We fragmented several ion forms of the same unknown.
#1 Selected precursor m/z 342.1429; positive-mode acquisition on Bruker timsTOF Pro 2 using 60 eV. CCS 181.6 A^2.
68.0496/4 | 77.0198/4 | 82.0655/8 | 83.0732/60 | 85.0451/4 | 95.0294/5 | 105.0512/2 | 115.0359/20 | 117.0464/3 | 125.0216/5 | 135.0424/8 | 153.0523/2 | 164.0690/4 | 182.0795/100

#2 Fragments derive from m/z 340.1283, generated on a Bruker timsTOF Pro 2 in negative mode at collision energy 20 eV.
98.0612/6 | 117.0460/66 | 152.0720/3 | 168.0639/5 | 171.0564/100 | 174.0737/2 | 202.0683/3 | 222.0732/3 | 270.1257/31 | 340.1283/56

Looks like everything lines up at 341.1356 from 342.1429 as [M+H]+, 341.1356 from 340.1283 as [M-H]- neutral.
Formula	C16H18F3N3O2
Fragments	from the [M-H]- precursor, 270.1257 C15H16N3O2-, 171.0564 C10H7N2O-, 168.0639 C6H9F3NO-, 117.0460 C7H5N2-, 98.0612 C5H8NO-
Smiles	N#Cc1ccc(NC(=O)CCN2CCCC2C(O)C(F)(F)F)cc1
